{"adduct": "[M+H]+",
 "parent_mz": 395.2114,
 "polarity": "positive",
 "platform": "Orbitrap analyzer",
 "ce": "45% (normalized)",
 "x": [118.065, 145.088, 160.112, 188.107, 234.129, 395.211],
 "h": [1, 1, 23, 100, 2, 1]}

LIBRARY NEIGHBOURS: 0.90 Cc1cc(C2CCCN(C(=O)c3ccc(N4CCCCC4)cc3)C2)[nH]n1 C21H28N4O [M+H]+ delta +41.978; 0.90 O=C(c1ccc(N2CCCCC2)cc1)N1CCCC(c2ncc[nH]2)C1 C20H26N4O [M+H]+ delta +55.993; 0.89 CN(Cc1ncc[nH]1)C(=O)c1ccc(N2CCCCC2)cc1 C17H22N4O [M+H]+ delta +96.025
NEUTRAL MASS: 394.2057
FORMULA: C24H27FN2O2
FRAGMENTS: 188.107 C12H14NO+, 160.112 C11H14N+
RDBE: 12
CLASS: Organic oxygen compounds > Organooxygen compounds > Carbonyl compounds
SMILES: CC1(C)C(=O)N(CCN2CCC(C(=O)c3ccc(F)cc3)CC2)c2ccccc21
